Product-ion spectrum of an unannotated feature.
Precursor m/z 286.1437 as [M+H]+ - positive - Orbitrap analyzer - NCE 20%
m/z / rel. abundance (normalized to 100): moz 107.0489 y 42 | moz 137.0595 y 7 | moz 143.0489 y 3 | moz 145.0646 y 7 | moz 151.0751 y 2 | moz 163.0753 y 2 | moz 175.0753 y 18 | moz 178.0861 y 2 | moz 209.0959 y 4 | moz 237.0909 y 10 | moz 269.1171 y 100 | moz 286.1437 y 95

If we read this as [M+H]+, the neutral should be 286.1437 - 1.0073 = 285.1364 Da.
Candidates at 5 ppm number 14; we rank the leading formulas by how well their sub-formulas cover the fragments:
C17H19NO3 -0.2 ppm, 95%
C8H21FN5O3P -0.6 ppm, 75%
C10H19N7OS -2.7 ppm, 75%
C7H17F2N7O3 +1.2 ppm, 74%
m/z 137.0595 cannot arise from C10H19N7OS, but from C17H19NO3 it is readily C8H9O2+.
The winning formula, C17H19NO3, shows a -0.2 ppm deviation and RDBE 9.
Formulas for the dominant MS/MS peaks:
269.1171 C17H17O3+, loss of ammonia (H3N)
237.0909 C16H13O2+, loss of CH7NO
175.0753 C11H11O2+, loss of C6H9NO
137.0595 C8H9O2+, loss of C9H11NO
107.0489 C7H7O+, loss of C10H13NO2; hydroxybenzyl
Candidate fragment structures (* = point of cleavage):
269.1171 *CCc1cc(OC)c(O)cc1C(*)Cc1ccc(O)cc1
137.0595 *Cc1cc(OC)c(O)cc1*
107.0489 *Cc1ccc(O)cc1
Based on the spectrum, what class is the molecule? Isoquinolines and derivatives
It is Coclaurine, C17H19NO3; SMILES string COc1cc2c(cc1O)C(Cc1ccc(O)cc1)NCC2.
